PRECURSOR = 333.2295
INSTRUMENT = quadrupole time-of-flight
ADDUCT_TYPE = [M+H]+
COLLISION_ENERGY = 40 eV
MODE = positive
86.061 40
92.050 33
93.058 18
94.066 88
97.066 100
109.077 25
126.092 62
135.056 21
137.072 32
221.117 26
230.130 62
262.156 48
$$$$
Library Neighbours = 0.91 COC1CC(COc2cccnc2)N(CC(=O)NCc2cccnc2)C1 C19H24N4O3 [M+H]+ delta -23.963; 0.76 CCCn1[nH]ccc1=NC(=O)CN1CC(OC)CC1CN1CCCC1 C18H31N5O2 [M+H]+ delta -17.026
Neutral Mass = 332.2212
Formula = C18H28N4O2
Precursor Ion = C18H29N4O2+
Fragments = 126.092 C7H12NO+; 97.066 C6H9O+; 94.066 C6H8N+
Smiles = COC1CC(CN2CCCC2)N(CC(=O)NCc2cccnc2)C1
